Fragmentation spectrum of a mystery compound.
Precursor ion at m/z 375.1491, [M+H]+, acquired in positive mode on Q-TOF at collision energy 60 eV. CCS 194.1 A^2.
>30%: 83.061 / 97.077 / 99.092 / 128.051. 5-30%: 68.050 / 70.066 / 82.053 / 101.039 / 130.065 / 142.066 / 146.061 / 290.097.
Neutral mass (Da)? 374.1413. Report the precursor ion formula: C18H23N4O3S+. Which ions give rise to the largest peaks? 290.097 C14H16N3O2S+, 130.065 C9H8N+, 128.051 C9H6N+, 99.092 C5H11N2+, 97.077 C5H9N2+, 83.061 C4H7N2+, 82.053 C4H6N2+, 70.066 C4H8N+. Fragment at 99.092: C5H11N2+. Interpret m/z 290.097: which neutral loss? C4H7NO. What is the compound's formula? C18H22N4O3S. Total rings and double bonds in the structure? 10. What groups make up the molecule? amide; tertiary amine; sulfonamide; benzene ring; pyridine; piperazine. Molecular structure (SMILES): c1ccc2cnccc2c1S(=O)(=O)N1CCN(CC(=O)NC2CC2)CC1.
